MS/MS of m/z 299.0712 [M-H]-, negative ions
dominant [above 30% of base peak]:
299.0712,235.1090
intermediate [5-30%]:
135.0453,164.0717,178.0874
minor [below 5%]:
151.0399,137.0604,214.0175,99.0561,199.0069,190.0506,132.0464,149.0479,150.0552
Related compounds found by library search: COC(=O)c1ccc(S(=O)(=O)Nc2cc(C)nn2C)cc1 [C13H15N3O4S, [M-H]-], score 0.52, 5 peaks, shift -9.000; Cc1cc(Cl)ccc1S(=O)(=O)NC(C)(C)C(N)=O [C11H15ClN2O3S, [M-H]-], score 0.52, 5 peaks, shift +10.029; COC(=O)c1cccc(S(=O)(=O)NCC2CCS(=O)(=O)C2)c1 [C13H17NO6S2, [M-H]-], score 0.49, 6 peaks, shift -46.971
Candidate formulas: C12H16N2O5S (+1.6 ppm), C10H18F2N2O2S2 (+2.3 ppm), C13H12N6OS (-2.8 ppm), C13H17O6P (+7.3 ppm), C10H10F6N4 (-8.3 ppm); 59 CHNOPSFCl formulas within 10 ppm
Which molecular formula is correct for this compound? C12H16N2O5S
For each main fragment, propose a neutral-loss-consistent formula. 214.0175 C8H8NO4S-; 137.0604 C8H9O2-; 135.0453 C8H7O2-
Canonical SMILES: c1cc(C(=O)OC)ccc1S(=O)(=O)NCC(=O)NCC
MS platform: Bruker timsTOF Pro 2
Which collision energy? 20 eV
Collision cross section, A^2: 172.0
